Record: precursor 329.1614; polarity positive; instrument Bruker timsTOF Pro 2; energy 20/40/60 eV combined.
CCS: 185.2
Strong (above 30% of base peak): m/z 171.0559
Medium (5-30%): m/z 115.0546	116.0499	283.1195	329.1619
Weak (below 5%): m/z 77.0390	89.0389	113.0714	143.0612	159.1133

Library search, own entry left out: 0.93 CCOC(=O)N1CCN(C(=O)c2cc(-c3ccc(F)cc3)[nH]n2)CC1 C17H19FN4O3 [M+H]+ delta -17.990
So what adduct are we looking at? [M+H]+
So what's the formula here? C17H20N4O3
Annotate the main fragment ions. 283.1195 C15H15N4O2+, 171.0559 C10H7N2O+, 159.1133 C7H15N2O2+
Neutral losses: C2H6O (ethanol) to 283.1195
What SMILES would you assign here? CCOC(=O)N1CCN(C(=O)c2cc(-c3ccccc3)[nH]n2)CC1
